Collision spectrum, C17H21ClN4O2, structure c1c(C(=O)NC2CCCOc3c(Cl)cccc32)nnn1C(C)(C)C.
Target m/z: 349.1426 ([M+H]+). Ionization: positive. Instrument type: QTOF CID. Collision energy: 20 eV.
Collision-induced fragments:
{(85.040, 0.06)  (113.046, 0.80)  (145.065, 0.02)  (146.073, 0.04)  (169.109, 0.43)  (181.042, 1.00)  (293.080, 0.03)}
CCS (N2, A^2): 186.0
